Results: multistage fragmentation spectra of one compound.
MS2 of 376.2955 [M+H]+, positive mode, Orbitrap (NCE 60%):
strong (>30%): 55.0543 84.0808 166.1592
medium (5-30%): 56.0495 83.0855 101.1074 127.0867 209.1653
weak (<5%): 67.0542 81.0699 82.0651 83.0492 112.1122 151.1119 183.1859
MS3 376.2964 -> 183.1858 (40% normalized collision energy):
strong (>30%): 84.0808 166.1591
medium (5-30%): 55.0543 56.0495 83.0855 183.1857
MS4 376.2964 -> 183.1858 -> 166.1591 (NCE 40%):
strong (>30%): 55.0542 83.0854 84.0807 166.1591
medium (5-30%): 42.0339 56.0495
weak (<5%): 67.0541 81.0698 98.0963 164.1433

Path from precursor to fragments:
C22H38N3O2+ -(C11H15NO2)-> C11H23N2+ -(H3N)-> C11H20N+
Molecular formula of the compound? C22H37N3O2. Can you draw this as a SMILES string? O=C(NC1CCN(C2CCCCC2)CC1)NC1C2CCOC2C12CCCC2.
